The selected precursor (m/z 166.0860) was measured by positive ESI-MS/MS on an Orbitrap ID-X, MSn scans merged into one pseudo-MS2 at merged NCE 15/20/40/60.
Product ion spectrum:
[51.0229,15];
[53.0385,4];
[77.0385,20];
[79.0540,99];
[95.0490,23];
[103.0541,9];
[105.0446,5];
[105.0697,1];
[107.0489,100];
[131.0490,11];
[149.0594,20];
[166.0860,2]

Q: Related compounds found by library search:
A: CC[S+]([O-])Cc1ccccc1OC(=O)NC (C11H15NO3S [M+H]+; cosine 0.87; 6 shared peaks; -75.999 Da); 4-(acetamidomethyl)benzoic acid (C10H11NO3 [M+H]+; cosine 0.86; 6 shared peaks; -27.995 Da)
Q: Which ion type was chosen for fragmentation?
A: [M+H]+
Q: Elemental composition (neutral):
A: C9H11NO2
Q: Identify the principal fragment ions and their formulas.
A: 149.0594 C9H9O2+; 79.0540 C6H7+; 77.0385 C6H5+
Q: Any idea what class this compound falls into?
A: Organic acids and derivatives > Carboxylic acids and derivatives
Q: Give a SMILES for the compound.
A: NC(CC(=O)O)c1ccccc1
Q: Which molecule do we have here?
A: (s)-3-amino-3-phenylpropionic acid
